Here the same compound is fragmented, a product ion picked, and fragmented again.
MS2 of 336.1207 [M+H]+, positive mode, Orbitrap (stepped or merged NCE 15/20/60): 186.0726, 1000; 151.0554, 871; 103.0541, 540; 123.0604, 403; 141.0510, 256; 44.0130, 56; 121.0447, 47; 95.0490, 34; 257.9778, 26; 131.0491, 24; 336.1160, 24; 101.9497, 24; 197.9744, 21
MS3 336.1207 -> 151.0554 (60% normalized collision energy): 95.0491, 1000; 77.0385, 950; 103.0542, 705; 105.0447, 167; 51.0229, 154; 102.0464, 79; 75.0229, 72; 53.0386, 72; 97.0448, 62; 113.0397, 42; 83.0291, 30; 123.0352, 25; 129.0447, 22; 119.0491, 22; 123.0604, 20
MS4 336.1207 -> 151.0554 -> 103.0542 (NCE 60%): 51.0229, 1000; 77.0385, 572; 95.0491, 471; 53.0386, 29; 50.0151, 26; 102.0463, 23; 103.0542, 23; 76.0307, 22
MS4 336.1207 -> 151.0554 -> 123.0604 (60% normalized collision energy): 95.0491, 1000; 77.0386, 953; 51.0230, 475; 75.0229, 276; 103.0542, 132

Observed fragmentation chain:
C18H17F3NO2+ -(C9H9F2NO)-> C9H8FO+ -(CHFO)-> C8H7+
C18H17F3NO2+ -(C9H9F2NO)-> C9H8FO+ -(CO)-> C8H8F+
1. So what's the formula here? C18H16F3NO2
2. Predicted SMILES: CC(C(=O)NC1CCOc2c(F)cccc21)c1c(F)cccc1F
